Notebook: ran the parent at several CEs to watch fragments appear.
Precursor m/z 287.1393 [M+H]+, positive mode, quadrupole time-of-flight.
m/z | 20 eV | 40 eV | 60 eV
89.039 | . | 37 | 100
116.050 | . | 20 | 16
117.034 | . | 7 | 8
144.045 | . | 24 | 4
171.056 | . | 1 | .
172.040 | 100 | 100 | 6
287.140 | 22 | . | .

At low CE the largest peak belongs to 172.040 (C10H6NO2+); by high CE, 89.039 (C7H5+) is largest.
Q: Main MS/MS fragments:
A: 172.040 C10H6NO2+, 144.045 C9H6NO+, 116.050 C8H6N+, 89.039 C7H5+
Q: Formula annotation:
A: C16H18N2O3
Q: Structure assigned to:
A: 3,5-dimethyl-4-[4-(1,3-oxazol-5-yl)benzoyl]morpholine
Q: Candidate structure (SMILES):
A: C1OCC(C)N(C(=O)c2ccc(-c3cnco3)cc2)C1C
